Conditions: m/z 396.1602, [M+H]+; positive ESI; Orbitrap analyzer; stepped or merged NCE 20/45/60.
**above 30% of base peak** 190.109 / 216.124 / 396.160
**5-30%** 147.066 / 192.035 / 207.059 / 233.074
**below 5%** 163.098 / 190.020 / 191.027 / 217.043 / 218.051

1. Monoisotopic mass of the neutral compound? 395.1528
2. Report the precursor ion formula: C19H22N7OS+
3. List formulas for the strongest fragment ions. 233.074 C12H13N2OS+; 216.124 C11H14N5+; 207.059 C10H11N2OS+; 190.109 C9H12N5+; 147.066 C7H7N4+
4. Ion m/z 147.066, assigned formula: C7H7N4+
5. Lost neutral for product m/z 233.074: C7H9N5
6. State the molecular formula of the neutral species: C19H21N7OS
7. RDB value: 13
8. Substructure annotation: methoxy, aniline nitrogen, benzene ring, piperazine, pyrazole, thiazole, pyrimidine
9. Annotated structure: COc1cccc2sc(N3CCN(c4nc(C)nc5c4cnn5C)CC3)nc12
10. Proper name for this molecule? 2-(4-{1,6-dimethyl-1H-pyrazolo[3,4-d]pyrimidin-4-yl}piperazin-1-yl)-4-methoxy-1,3-benzothiazole
